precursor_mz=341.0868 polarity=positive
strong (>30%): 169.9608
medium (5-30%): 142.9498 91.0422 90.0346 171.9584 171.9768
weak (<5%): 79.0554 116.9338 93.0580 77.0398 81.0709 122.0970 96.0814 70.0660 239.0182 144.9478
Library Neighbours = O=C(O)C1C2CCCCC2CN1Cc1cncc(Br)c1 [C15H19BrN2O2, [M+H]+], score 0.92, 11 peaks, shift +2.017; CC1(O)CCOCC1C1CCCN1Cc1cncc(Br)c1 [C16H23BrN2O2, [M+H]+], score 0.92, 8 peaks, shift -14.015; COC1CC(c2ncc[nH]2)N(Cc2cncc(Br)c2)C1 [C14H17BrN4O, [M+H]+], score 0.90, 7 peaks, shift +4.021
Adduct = [M+H]+
Neutral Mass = 340.0786
Formula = C15H21BrN2O2
Fragments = 171.9768 C6H7BrN+, 169.9608 C6H5BrN+, 93.0580 C6H7N+, 91.0422 C6H5N+, 90.0346 C6H4N+, 79.0554 C6H7+
Groups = alcohol, tertiary amine, pyridine, pyrrolidine, aryl bromide
Smiles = OC1CCOCC1C1CCCN1Cc1cncc(Br)c1
Name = 3-{1-[(5-bromopyridin-3-yl)methyl]pyrrolidin-2-yl}oxan-4-ol
Instrument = Bruker timsTOF Pro 2
Collision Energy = 60 eV
Ccs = 169.4
